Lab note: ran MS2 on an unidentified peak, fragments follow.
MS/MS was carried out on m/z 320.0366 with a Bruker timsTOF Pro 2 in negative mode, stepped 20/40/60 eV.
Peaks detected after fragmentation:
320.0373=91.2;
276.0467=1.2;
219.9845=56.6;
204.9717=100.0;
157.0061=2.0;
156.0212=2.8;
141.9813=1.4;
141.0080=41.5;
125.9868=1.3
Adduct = [M-H]-
Neutral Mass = 321.0438
Precursor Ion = C12H15ClNO5S-
Fragments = 219.9845 C7H7ClNO3S-, 204.9717 C7H6ClO3S-
Formula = C12H16ClNO5S
Rdbe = 5
Groups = carboxylic acid; methoxy; sulfonamide; benzene ring; aryl chloride
Name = (2R)-2-(4-chloro-3-methoxybenzenesulfonamido)-3-methylbutanoic acid
Smiles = O=S(=O)(NC(C(=O)O)C(C)C)c1ccc(Cl)c(OC)c1
